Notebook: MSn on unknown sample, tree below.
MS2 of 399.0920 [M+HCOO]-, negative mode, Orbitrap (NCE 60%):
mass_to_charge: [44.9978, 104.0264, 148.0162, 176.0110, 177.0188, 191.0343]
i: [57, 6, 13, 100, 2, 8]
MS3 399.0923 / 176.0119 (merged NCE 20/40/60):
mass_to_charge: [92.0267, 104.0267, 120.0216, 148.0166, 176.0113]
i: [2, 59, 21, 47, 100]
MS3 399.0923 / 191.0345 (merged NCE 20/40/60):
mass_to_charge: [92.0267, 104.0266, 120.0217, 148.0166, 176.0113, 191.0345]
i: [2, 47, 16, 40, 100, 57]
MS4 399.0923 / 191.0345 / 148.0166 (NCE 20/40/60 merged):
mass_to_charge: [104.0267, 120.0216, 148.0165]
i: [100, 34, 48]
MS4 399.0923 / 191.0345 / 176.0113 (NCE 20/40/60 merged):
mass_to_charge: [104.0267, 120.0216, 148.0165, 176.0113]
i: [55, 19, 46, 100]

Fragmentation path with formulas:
C17H19O11-, minus C8H15O7 gives C9H4O4-
C17H19O11-, minus C7H12O7 gives C10H7O4-, minus C2H3O gives C8H4O3-
C17H19O11-, minus C7H12O7 gives C10H7O4-, minus CH3 gives C9H4O4-
{"formula": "C16H18O9", "class": "Coumarin glycosides", "smiles": "c1c(OC)c(OC2OC(CO)C(O)C(O)C2O)cc2ccc(=O)oc12", "name": "Magnolioside"}
